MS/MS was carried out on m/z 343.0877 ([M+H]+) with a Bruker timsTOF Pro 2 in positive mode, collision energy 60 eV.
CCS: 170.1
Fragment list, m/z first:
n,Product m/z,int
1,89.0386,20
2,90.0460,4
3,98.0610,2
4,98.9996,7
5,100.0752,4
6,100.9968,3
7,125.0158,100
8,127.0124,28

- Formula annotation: C15H19ClN2O3S
- What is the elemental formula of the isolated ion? C15H20ClN2O3S+
- 2D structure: NC(=O)C1(O)CCN(C(=O)CSCc2ccc(Cl)cc2)CC1
